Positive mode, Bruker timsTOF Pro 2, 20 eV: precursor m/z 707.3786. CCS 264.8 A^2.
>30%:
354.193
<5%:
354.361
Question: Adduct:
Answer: [2M+H]+
Question: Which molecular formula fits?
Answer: C19H23N5O2
